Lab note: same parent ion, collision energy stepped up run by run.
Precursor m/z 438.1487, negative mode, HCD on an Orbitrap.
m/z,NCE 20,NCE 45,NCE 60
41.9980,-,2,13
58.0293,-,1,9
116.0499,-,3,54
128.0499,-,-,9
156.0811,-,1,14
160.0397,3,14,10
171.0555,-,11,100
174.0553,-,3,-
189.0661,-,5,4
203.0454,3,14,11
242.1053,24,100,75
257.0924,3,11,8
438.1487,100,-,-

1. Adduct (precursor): [M-H]-
2. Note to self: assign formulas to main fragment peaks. 242.1053 C14H14N2O2-, 116.0499 C8H6N-, 41.9980 CNO-
3. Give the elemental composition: C23H25N3O4S
4. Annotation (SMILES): c1c(-c2c(CC)noc2NC(C)=O)ccc(C)c1S(=O)(=O)N1CCCc2ccccc21
5. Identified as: N-{3-ETHYL-4-[4-METHYL-3-(1,2,3,4-TETRAHYDROQUINOLINE-1-SULFONYL)PHENYL]-1,2-OXAZOL-5-YL}ACETAMIDE
